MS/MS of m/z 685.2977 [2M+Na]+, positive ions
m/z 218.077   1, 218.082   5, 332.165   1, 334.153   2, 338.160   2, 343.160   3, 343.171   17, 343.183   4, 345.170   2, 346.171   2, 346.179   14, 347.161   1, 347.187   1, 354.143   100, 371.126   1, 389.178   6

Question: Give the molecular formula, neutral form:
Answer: C17H21N3O4
Question: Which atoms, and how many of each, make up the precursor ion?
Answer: C34H42N6NaO8+
Question: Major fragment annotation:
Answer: 354.143 C17H21N3NaO4+
Question: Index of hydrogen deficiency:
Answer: 9
Question: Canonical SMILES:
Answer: CC1(C)CN(C(=O)c2cnn3cccc(OC)c23)C2COCC2O1
Question: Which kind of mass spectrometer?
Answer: Bruker timsTOF Pro 2
Question: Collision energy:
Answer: 20 eV
Question: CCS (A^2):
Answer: 257.9
